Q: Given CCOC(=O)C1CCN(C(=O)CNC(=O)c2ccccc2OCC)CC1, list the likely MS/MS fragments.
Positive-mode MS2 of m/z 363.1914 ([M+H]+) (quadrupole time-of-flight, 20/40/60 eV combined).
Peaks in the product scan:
93.0337, int 10 C6H5O+
112.0759, int 17 C6H10NO+
121.0288, int 55 C7H5O2+
121.0652, int 49 C8H9O+
131.0497, int 14 C9H7O+
149.0602, int 97 C9H9O2+
158.1181, int 100 C8H16NO2+
206.0818, int 55 C11H12NO3+
